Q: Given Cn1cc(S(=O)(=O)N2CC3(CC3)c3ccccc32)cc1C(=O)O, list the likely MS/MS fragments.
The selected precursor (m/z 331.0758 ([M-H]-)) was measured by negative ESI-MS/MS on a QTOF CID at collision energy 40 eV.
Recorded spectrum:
# Minor (up to 5%)
78.0355
# Intermediate (5 to 30%)
63.9633 79.0437 141.9968 144.0815 287.0859
# Dominant (over 30%)
143.0047
Collision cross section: 174.0
